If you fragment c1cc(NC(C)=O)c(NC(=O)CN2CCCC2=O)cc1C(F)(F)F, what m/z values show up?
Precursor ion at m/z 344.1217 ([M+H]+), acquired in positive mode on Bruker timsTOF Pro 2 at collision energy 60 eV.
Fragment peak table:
68.0496(3)
69.0341(16)
70.0655(44)
86.0600(6)
98.0604(100)
128.0623(6)
145.0263(4)
172.0374(11)
199.0485(79)
